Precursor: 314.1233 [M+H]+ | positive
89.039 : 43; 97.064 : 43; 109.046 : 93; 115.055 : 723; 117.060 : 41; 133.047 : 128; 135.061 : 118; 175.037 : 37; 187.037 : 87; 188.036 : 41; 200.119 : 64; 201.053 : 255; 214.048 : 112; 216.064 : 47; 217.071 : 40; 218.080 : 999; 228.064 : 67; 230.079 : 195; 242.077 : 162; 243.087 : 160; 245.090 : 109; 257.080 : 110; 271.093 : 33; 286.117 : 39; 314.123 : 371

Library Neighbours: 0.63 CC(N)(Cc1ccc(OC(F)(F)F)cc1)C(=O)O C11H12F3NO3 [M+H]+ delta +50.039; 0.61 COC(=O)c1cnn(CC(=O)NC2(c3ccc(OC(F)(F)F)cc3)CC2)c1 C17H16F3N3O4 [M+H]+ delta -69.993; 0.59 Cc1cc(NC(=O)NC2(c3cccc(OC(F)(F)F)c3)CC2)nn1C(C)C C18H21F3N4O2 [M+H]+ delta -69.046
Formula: C13H14F3N5O
Smiles: Cn1nnc(CNC2(c3cccc(OC(F)(F)F)c3)CC2)n1
Instrument: Bruker timsTOF Pro 2
Collision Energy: 20/40/60 eV combined
